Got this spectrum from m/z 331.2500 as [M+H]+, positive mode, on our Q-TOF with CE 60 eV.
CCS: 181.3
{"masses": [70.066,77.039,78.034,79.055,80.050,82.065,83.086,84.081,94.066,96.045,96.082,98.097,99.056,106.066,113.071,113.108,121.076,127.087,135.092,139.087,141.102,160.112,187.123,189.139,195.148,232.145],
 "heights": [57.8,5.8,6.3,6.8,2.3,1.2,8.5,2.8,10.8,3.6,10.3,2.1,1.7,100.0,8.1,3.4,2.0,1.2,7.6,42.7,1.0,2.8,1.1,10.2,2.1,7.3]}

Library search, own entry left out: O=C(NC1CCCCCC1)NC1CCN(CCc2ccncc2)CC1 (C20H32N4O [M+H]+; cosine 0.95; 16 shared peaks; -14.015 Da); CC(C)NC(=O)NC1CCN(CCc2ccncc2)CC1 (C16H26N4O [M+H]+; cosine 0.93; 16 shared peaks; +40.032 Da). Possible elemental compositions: C16H31FN4O2 (-1.2 ppm), C19H30N4O (+2.3 ppm), C17H35N2O2P (-2.7 ppm), C19H38S2 (+3.7 ppm), C14H30F4N4 (+6.2 ppm); 10 CHNOPSFCl formulas within 10 ppm. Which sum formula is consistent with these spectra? C19H30N4O. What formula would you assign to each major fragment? 139.087 C7H11N2O+, 106.066 C7H8N+, 96.082 C6H10N+, 94.066 C6H8N+, 70.066 C4H8N+. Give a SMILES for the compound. O=C(NC1CCCCC1)NC1CCN(CCc2ccncc2)CC1.
